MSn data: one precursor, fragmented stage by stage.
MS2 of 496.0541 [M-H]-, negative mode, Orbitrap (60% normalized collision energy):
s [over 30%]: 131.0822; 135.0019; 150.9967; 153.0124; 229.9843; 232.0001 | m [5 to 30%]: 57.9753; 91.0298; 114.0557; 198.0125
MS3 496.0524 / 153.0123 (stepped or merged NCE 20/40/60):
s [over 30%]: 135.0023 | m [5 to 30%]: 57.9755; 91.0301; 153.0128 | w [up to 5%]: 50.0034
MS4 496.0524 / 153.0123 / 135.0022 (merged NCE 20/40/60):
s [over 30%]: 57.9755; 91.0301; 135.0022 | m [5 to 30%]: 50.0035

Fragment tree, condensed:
C17H18N7O5S3-, minus C11H13N5O4S2 gives C6H5N2OS-, minus H2O gives C6H3N2S-
{"formula": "C17H19N7O5S3", "smiles": "NC(N)=NCCCC(NC(=O)c1sccc1NS(=O)(=O)c1cccc2nsnc12)C(=O)O"}
